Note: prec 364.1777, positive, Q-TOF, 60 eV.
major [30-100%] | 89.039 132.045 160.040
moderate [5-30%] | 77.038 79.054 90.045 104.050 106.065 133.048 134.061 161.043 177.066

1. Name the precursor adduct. [M+H]+
2. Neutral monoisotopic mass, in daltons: 363.1695
3. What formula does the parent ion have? C20H22N5O2+
4. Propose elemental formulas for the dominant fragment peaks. 160.040 C9H6NO2+, 132.045 C8H6NO+, 89.039 C7H5+
5. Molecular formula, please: C20H21N5O2
6. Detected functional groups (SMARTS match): amide, urea, benzene ring, pyrazole
7. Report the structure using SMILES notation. NC(=O)NCc1ccc(C(=O)NCc2ccc(Cn3cccn3)cc2)cc1
